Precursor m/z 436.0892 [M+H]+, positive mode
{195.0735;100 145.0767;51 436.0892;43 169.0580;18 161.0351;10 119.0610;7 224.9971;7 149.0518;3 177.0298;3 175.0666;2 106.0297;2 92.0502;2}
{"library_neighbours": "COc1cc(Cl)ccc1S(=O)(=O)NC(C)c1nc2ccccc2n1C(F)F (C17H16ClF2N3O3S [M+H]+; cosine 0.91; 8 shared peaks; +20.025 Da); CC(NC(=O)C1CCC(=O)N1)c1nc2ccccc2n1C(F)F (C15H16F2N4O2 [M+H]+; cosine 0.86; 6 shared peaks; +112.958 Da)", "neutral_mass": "435.0813", "candidate_formulas": "C20H13N5O7 (+1.0 ppm), C18H15F2N5O4S (+1.5 ppm), C19H17NO11 (+4.1 ppm), C23H15F2N3O2S (-7.8 ppm); 275 CHNOPSFCl formulas within 10 ppm", "formula": "C18H15F2N5O4S", "precursor_ion": "C18H16F2N5O4S+", "fragments": "224.9971 C8H5N2O4S+, 195.0735 C10H9F2N2+, 169.0580 C8H7F2N2+", "smiles": "CC(NS(=O)(=O)c1ccc2[nH]c(=O)[nH]c(=O)c2c1)c1nc2ccccc2n1C(F)F", "instrument": "Bruker timsTOF Pro 2", "collision_energy": "stepped 20/40/60 eV", "ccs": "193.4"}
